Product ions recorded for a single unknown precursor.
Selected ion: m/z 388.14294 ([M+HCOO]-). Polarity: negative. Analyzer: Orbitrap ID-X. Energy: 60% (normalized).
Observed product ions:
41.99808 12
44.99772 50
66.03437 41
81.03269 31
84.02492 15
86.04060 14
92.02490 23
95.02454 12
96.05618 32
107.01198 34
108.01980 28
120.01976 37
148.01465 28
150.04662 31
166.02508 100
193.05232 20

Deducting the [M+HCOO]- adduct from the precursor gives 388.14294 - 44.9982 = 343.1447 Da.
The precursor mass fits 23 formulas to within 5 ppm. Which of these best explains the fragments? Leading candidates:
C17H18FN5O2 +0.8 ppm, 100%
C14H19F2N5O3 -2.5 ppm, 100%
C12H19ClFN9 +3.3 ppm, 100%
C15H23FN3O3P -4.0 ppm, 100%
C16H23ClFN3O2 -4.5 ppm, 96%
Fragments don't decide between C14H19F2N5O3 and C17H18FN5O2 here. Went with C14H19F2N5O3 (-2.5 ppm, RDBE 7).
Annotated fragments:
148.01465 C6H2N3O2-, loss of C9H18F2N2O3
120.01976 C5H2N3O-, loss of C10H18F2N2O4
108.01980 C4H2N3O-, loss of C11H18F2N2O4
107.01198 C4HN3O-, loss of C11H19F2N2O4
96.05618 C4H6N3-, loss of C11H14F2N2O5
92.02490 C4H2N3-, loss of C11H18F2N2O5
84.02492 C4H3FN-, loss of C11H17FN4O5
81.03269 C3H3N3-, loss of C12H17F2N2O5
66.03437 C4H4N-, loss of C11H16F2N4O5
Substructures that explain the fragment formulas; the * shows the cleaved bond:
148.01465 *C(=O)Cn1cc(NC(*)=O)cn1
108.01980 *C(=O)Nc1cnn(*)c1
107.01198 *C(=O)Nc1cnn(*)c1
96.05618 *Cn1cc(N*)cn1
The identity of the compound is O=C(Cn1cc(NC(=O)N2CCC(F)(F)C2)cn1)N1CCOCC1, formula C14H19F2N5O3.
